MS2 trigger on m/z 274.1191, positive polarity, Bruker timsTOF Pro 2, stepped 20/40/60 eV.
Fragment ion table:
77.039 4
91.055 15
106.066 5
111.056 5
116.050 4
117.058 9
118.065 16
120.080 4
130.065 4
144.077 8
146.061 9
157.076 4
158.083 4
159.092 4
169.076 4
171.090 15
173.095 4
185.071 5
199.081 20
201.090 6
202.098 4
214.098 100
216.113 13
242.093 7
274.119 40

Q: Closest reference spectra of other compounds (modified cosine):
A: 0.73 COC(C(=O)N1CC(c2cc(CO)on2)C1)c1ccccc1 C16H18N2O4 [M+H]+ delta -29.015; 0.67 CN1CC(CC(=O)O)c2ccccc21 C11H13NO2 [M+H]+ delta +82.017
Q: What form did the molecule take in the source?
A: [M+H]+
Q: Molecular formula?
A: C14H15N3O3
Q: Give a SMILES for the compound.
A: COCC(=O)Nc1ccc(Oc2ncccn2)cc1C
